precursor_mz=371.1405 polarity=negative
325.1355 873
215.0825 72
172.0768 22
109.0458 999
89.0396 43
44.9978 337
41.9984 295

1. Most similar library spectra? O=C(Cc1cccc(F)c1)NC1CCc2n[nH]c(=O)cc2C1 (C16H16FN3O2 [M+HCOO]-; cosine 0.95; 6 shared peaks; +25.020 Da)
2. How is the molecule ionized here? [M+HCOO]-
3. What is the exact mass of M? 326.1431
4. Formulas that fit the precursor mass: C14H20ClFN6 (+0.3 ppm), C22H18N2O (+1.2 ppm), C19H19FN2O2 (-2.3 ppm); 23 CHNOPSFCl formulas within 5 ppm
5. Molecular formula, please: C19H19FN2O2
6. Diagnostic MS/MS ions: 41.9984 = cyanate
7. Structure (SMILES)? O=C(Cc1cccc(F)c1)NC1CCC(=O)NC1c1ccccc1
8. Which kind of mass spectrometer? Orbitrap ID-X, MSn scans merged into one pseudo-MS2
9. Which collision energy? stepped or merged NCE 15/20/40/60
